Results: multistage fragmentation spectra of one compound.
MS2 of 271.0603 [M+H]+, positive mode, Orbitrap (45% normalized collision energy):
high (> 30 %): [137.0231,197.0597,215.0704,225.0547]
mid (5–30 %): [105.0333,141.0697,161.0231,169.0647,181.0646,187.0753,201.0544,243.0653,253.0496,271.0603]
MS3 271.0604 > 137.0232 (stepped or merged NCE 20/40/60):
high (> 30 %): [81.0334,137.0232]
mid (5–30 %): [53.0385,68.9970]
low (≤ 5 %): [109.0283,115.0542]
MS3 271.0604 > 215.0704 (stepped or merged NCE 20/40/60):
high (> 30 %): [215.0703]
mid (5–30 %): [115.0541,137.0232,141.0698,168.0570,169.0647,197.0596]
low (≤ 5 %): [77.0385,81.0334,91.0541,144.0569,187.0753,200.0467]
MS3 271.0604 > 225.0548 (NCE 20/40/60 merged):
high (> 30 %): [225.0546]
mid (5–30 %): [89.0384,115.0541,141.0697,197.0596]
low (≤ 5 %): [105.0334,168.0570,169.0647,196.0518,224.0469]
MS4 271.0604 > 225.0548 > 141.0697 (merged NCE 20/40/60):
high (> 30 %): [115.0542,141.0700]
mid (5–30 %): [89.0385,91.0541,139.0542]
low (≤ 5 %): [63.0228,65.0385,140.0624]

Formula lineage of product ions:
C15H11O5+ -(C8H6O2)-> C7H5O3+
C15H11O5+ -(C2O2)-> C13H11O3+
C15H11O5+ -(CH2O2)-> C14H9O3+
Q: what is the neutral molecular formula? C15H10O5. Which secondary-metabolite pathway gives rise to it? Shikimates and Phenylpropanoids / Flavonoids / Aurones. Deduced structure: O=C1C(=Cc2ccc(O)c(O)c2)Oc2cc(O)ccc21. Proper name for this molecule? Sulfuretin. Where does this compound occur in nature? Toxicodendron vernicifluum, Dalbergia odorifera, Astragalus microcephalus and 7 more.
